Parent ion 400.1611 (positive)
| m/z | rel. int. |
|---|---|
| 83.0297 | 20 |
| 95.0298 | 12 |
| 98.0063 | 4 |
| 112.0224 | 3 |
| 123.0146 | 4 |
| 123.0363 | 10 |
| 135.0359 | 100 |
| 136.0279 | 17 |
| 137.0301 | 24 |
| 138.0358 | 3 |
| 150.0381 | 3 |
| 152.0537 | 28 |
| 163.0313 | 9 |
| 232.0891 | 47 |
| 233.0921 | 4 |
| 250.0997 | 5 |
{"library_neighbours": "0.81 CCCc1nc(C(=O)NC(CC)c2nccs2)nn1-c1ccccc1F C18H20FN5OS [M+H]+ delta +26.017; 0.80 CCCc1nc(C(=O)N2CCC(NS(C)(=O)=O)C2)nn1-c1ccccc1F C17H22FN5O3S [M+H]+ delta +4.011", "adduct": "[M+H]+", "neutral_mass": "399.1529", "candidate_formulas": "C12H26F4N3O5P (-2.0 ppm), C20H22FN5OS (+2.3 ppm), C15H28F2N3O3PS (-4.7 ppm), C17H26FN5OS2 (-6.2 ppm), C14H27FN3O7P (-8.1 ppm); 111 CHNOPSFCl formulas within 10 ppm", "formula": "C20H22FN5OS", "fragments": "232.0891 C12H11FN3O+; 98.0063 C4H4NS+; 95.0298 C6H4F+", "smiles": "CCCc1nc(C(=O)N2CCCC(c3nccs3)C2)nn1-c1ccccc1F", "instrument": "Bruker timsTOF Pro 2", "collision_energy": "60 eV", "ccs": "196.3"}
